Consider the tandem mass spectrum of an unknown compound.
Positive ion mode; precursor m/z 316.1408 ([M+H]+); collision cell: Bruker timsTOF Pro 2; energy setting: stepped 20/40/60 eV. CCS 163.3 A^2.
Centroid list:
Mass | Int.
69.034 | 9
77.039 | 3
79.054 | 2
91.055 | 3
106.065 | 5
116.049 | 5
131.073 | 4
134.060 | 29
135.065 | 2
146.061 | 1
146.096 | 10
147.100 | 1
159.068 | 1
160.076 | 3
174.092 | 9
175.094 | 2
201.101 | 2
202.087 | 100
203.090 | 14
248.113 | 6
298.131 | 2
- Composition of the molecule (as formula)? C15H17N5O3
- Best-matching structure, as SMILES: c1cccc(N(C)C(=O)C2CC2)c1C(=O)NCc1n[nH]c(=O)[nH]1
